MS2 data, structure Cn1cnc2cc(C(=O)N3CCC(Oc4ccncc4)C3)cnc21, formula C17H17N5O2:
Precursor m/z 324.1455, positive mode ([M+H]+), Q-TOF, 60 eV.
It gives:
strong (>30%): 96.0446 [C5H6NO+] 132.0561 [C7H6N3+]
medium (5-30%): 78.0339 [C5H4N+] 91.0291 105.0449 [C6H5N2+] 160.0513 [C8H6N3O+]
weak (<5%): 64.0182 [C4H2N+] 117.0326 [C8H5O+]
